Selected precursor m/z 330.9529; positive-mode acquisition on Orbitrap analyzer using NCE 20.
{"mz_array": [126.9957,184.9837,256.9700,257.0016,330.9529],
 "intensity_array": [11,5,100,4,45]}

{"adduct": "[M+H]+", "neutral_mass": "329.9455", "formula": "C12H8Cl2N2OS2", "smiles": "O=C1CSC(c2ccc(Cl)cc2Cl)N1c1nccs1"}
